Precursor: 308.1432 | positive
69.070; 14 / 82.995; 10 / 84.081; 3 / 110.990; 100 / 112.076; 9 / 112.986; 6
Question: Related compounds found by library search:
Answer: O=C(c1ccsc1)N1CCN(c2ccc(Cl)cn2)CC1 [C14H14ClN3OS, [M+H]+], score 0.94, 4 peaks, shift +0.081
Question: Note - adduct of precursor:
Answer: [M+H]+
Question: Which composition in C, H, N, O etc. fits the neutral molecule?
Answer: C15H21N3O2S
Question: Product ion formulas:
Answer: 110.990 C5H3OS+; 82.995 C4H3S+; 69.070 C5H9+
Question: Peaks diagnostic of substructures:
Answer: 84.081 = tetrahydropyridinium (piperidine type)
Question: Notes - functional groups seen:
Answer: amide; urea; piperidine; piperazine; thiophene
Question: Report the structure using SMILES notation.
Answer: O=C(c1cccs1)N1CCN(C(=O)N2CCCCC2)CC1
Question: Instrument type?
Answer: Bruker timsTOF Pro 2
Question: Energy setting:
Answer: 60 eV
Question: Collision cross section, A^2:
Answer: 165.3
